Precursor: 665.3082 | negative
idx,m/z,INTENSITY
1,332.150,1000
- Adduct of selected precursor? [2M-H]-
- What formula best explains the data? C18H23NO5
- Write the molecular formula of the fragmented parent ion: C36H45N2O10-
- Peak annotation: 332.150 C18H22NO5-
- Instrument: Bruker timsTOF Pro 2
- CE: 20 eV
- Collision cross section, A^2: 247.3
